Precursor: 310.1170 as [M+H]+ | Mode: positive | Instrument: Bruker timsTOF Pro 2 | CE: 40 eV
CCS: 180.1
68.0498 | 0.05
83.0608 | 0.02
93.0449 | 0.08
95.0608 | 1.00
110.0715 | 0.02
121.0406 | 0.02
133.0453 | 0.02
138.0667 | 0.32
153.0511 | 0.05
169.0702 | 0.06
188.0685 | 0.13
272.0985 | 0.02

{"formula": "C15H14F3N3O", "name": "5-methyl-N-{1-[3-(trifluoromethyl)phenyl]ethyl}pyrazine-2-carboxamide", "smiles": "Cc1cnc(C(=O)NC(C)c2cccc(C(F)(F)F)c2)cn1"}
